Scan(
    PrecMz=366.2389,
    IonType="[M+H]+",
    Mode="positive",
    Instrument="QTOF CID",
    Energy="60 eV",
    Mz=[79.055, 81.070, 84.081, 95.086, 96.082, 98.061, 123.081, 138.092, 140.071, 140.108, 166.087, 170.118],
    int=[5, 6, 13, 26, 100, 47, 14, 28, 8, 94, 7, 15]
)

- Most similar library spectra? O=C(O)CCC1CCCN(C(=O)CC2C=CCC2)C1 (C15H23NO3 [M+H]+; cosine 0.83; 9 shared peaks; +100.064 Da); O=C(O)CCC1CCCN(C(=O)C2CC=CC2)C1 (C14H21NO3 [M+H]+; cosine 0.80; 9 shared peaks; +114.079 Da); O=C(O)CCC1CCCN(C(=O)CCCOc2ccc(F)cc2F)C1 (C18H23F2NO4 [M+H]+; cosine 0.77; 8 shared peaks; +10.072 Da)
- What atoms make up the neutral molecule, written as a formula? C19H31N3O4
- Fragment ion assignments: 140.108 C8H14NO+; 98.061 C5H8NO+; 96.082 C6H10N+
- Which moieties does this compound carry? carboxylic acid, amide, urea, piperidine, pyrrolidine
- Molecular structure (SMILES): O=C(O)CCC1CCCN(C(=O)C2CCCN(C(=O)N3CCCC3)C2)C1
